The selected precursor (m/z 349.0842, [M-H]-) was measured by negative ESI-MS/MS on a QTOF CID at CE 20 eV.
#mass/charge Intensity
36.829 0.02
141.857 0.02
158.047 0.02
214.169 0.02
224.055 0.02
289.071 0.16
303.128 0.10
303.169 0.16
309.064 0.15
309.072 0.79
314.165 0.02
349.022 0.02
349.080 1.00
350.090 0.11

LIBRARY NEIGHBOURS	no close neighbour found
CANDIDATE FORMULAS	C14H17F3N2O3S (+0.8 ppm), C16H18ClF3O3 (+5.2 ppm), C12H16F6N2OS (+7.8 ppm), C13H19FN2O6S (-9.5 ppm), C9H24Cl2N6S2 (+9.7 ppm); 113 CHNOPSFCl formulas within 10 ppm
FORMULA	C14H17F3N2O3S
GROUPS	carboxylic acid, amide, thiazole, trifluoromethyl
SMILES	CN(Cc1nc(C(F)(F)F)cs1)C(=O)C1CCC(C(=O)O)CC1
NAME	4-[methyl({[4-(trifluoromethyl)-1,3-thiazol-2-yl]methyl})carbamoyl]cyclohexane-1-carboxylic acid
